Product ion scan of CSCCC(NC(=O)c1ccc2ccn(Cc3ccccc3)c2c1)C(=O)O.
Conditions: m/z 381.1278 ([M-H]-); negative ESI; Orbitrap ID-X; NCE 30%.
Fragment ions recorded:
abundant (> 30 %): 46.995
less abundant (5–30 %): 147.044 190.050 191.053 211.086 259.089 275.117 289.133 333.122 337.136 381.126
low abundance (≤ 5 %): 41.998 206.096 261.101
